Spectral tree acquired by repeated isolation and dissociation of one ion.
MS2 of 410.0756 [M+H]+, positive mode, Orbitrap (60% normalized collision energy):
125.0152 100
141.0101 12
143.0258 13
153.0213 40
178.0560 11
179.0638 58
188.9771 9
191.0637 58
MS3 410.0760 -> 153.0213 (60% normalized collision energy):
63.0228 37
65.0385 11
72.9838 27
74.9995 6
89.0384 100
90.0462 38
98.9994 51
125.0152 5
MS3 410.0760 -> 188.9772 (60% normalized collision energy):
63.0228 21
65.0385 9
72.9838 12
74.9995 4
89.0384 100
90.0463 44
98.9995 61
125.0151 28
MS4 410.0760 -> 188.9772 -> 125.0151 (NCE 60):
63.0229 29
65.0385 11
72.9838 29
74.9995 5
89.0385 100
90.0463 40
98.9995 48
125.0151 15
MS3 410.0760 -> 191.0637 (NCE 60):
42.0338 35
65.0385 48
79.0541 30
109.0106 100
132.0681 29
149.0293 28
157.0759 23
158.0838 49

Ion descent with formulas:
C18H21ClN3O2S2+ -(C11H15N3S)-> C7H6ClO2S+ -(O2S)-> C7H6Cl+
C18H21ClN3O2S2+ -(C8H10ClNO2S)-> C10H11N2S+
- What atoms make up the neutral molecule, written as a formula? C18H20ClN3O2S2
- What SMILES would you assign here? Cc1nn(CCNS(=O)(=O)c2cccc(Cl)c2C)c(C)c1-c1ccsc1
